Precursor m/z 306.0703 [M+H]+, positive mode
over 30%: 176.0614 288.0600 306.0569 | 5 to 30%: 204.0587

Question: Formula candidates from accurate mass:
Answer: C14H12FN3O2S (-1.3 ppm), C16H16ClNOS (-3.6 ppm), C9H15F4N3S2 (-4.4 ppm); 29 CHNOPSFCl formulas within 5 ppm
Question: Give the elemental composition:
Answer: C14H12FN3O2S
Question: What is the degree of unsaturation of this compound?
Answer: 10
Question: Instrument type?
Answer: Orbitrap ID-X
Question: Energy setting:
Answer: NCE 20%
